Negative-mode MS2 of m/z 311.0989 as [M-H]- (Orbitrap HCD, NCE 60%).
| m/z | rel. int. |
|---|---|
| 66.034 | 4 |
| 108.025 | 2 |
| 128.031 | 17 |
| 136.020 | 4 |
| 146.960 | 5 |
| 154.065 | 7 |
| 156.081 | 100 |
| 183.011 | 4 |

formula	C18H14F2N2O
smiles	c1cccn1C(C(=O)Nc1cc(F)ccc1F)c1ccccc1
